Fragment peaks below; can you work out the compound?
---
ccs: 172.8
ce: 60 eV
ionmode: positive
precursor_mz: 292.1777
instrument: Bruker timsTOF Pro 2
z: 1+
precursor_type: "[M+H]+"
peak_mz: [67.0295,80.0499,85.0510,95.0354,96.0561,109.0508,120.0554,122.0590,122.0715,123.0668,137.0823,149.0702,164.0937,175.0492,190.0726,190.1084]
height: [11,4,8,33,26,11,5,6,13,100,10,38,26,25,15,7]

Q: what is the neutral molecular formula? C14H21N5O2
Molecular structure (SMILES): CCOC(=O)C(C)C(C)Nc1cc(CC)nc2ncnn12
Annotated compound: ethyl 3-({5-ethyl-[1,2,4]triazolo[1,5-a]pyrimidin-7-yl}amino)-2-methylbutanoate
